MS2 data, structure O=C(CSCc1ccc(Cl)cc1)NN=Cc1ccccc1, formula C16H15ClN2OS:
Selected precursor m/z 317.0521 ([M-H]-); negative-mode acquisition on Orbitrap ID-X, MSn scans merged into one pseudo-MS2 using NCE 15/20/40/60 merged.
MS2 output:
strong (>30%): 91.0552 [C7H7-] 119.0611 [C7H7N2-]
medium (5-30%): 41.9984 [CNO-] 89.0396 [C7H5-] 117.0458 [C7H5N2-] 161.0713 [C9H9N2O-] 283.0634 317.0509 [C16H14ClN2OS-]
weak (<5%): 58.0296 [C2H4NO-]
